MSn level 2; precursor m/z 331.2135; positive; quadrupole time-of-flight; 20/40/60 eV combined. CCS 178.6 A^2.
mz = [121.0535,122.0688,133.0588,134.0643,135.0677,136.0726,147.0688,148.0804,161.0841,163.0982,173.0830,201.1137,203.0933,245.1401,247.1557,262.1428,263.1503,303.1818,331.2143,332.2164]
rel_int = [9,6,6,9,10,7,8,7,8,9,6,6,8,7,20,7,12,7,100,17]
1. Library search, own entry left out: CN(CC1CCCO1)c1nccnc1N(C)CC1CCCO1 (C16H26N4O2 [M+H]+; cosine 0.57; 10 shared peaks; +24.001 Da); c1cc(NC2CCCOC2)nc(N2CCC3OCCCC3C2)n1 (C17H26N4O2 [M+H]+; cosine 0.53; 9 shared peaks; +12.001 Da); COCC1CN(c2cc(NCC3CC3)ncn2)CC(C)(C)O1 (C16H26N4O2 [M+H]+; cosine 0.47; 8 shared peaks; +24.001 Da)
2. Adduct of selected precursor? [M+H]+
3. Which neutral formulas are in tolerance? C10H28ClFN8O (+1.1 ppm), C15H27FN4O3 (-1.5 ppm), C18H26N4O2 (+2.0 ppm), C16H31N2O3P (-3.0 ppm), C16H25F3N4 (+9.4 ppm); 19 CHNOPSFCl formulas within 10 ppm
4. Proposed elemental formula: C18H26N4O2
5. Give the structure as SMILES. c1cnc(N2CCOC3(CCC3)C2)c(N2CCOC3(CCC3)C2)n1
6. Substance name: 8-(3-{5-oxa-8-azaspiro[3.5]nonan-8-yl}pyrazin-2-yl)-5-oxa-8-azaspiro[3.5]nonane
